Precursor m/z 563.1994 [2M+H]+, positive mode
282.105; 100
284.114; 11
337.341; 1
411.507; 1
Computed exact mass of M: 281.0964
Molecular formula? C16H12FN3O
Which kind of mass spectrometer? Bruker timsTOF Pro 2
Which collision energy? 40 eV
Collision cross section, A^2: 238.7
